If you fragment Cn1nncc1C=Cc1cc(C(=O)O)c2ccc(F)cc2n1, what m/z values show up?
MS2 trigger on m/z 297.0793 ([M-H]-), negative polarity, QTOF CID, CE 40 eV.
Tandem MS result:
183.0489|27, 184.0567|74, 189.0460|39, 197.0639|27, 205.0775|20
209.0520|1000, 223.0672|31, 253.0892|257
CCS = 175.2
